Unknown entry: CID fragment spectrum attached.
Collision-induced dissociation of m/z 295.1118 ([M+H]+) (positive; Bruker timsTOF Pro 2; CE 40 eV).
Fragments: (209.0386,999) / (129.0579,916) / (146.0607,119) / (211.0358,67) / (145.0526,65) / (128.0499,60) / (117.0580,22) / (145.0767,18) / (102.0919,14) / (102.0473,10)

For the [M+H]+ case the neutral comes to 295.1118 - 1.0073 = 294.1045 Da.
Elemental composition C14H18N2O3S (+2.4 ppm, RDBE 7), picked from 38 formulas within 10 ppm.
Main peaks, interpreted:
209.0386 C9H9N2O2S+, loss of C5H10O
129.0579 C9H7N+, loss of C5H12NO3S
128.0499 C9H6N+, loss of C5H13NO3S
Proposed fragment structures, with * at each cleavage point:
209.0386 *NS(=O)(=O)c1cccc2ncccc12
129.0579 *c1cccc2ncccc12
128.0499 *c1cccc2ncccc12
The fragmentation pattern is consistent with c1ccnc2cccc(S(=O)(=O)NC(CC)CCO)c12, formula C14H18N2O3S.
